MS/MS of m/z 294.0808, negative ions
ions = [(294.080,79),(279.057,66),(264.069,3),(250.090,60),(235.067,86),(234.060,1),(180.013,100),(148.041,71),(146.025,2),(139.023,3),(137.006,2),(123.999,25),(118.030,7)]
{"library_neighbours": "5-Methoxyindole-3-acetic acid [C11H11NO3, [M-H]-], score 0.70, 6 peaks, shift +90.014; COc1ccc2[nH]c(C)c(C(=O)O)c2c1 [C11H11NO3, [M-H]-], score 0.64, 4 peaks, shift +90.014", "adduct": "[M-H]-", "formula": "C14H17NO4S", "neutral_losses": "CH3 (a methyl radical) to 279.057; CO2 (carbon dioxide) to 250.090", "smiles": "CS(=O)c1ccc(C(=O)N2CCC(C)(C(=O)O)C2)cc1", "name": "1-(4-methanesulfinylbenzoyl)-3-methylpyrrolidine-3-carboxylic acid", "instrument": "Bruker timsTOF Pro 2", "collision_energy": "stepped 20/40/60 eV", "ccs": "181.8"}
